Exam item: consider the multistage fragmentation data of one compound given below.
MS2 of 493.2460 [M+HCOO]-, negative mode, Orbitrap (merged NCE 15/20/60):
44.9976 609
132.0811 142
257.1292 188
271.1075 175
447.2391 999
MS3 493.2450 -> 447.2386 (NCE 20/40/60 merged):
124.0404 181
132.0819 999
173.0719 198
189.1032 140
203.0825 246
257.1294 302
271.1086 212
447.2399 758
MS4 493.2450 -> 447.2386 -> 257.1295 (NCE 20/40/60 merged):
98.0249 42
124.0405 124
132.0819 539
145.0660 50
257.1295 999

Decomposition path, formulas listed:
C27H33N4O5- -(CH2O2)-> C26H31N4O3- -(C11H14N2O)-> C15H17N2O2-
formula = C26H32N4O3
smiles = Cc1cccc(N2CCN(C(=O)C3CC(=O)N(c4cccc(NC(=O)C(C)C)c4)C3)CC2)c1
name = 2-METHYL-N-(3-{4-[4-(3-METHYLPHENYL)PIPERAZINE-1-CARBONYL]-2-OXOPYRROLIDIN-1-YL}PHENYL)PROPANAMIDE
